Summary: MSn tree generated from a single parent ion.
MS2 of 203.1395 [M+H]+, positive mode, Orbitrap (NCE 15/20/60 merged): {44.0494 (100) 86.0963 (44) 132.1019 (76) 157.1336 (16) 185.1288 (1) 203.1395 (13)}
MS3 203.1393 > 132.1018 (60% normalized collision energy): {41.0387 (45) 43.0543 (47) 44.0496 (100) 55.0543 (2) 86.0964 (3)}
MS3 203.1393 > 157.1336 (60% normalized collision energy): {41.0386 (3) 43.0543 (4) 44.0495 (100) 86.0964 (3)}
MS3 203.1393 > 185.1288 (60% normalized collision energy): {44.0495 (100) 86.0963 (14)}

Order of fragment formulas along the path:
C9H19N2O3+ -(C3H5NO)-> C6H14NO2+
C9H19N2O3+ -(CH2O2)-> C8H17N2O+
C9H19N2O3+ -(H2O)-> C9H17N2O2+
Top-ranked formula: C9H18N2O3
Class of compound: Carboxylic acids and derivatives / Amino acids, peptides, and analogues
Any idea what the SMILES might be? CC(C)CC(NC(=O)C(C)N)C(=O)O
What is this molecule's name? l-alanyl-l-leucine
From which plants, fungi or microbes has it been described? Streptomyces chrestomyceticus, Panax ginseng
